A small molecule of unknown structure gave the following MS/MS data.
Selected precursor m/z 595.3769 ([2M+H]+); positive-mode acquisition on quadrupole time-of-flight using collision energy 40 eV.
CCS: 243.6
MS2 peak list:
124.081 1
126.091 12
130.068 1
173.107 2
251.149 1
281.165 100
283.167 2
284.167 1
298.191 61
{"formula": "C18H23N3O", "smiles": "CC1(C)NC(=O)CCC1NC1CC(C#N)(c2ccccc2)C1"}
